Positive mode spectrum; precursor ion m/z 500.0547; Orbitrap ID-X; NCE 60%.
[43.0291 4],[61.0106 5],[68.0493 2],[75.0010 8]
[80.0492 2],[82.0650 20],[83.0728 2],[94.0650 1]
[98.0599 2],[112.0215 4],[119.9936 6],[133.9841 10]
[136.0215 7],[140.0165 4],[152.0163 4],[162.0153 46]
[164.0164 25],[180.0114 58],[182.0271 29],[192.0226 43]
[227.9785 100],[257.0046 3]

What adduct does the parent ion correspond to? [M+H]+
What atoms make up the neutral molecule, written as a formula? C18H21N5O4S4
Determine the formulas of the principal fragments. 227.9785 C8H6NO3S2+; 192.0226 C8H6N3OS+; 162.0153 C4H8N3S2+
Substructures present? amide; sulfonamide; thioether; benzene ring; piperidine; thiazole
Elucidated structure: CCSc1nnc(NC(=O)C2CCN(S(=O)(=O)c3ccc4c(c3)sc(=O)n4C)CC2)s1
